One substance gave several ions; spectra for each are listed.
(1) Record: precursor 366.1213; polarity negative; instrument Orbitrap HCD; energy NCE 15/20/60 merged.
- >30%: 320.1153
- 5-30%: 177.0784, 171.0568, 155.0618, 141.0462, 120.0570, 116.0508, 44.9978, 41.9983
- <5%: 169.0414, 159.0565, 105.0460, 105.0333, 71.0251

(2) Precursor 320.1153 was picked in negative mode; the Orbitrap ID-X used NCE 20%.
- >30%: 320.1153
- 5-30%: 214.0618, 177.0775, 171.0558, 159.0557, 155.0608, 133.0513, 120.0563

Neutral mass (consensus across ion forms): 321.1231 from 366.1213 as [M+HCOO]-; 321.1226 from 320.1153 as [M-H]-
Determine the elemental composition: C17H15N5O2
What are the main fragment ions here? from the [M-H]- precursor, 177.0775 C8H9N4O-, 171.0558 C10H7N2O-, 159.0557 C9H7N2O-, 155.0608 C10H7N2-, 133.0513 C6H5N4-
Structure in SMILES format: Cn1cccc1-c1noc(CNC(=O)c2ccc3[nH]ccc3c2)n1
